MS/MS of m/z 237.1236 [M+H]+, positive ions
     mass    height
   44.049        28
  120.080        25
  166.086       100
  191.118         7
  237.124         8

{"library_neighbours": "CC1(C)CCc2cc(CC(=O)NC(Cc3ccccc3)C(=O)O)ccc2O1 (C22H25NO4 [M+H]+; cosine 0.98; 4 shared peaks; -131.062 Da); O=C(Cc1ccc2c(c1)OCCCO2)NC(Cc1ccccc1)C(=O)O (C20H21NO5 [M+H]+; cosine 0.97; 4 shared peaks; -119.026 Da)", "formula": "C12H16N2O3", "class": "Amino acids, peptides, and analogues", "smiles": "CC(N)C(=O)NC(Cc1ccccc1)C(=O)O", "name": "Ala-phe", "instrument": "Orbitrap ID-X", "collision_energy": "NCE 15"}
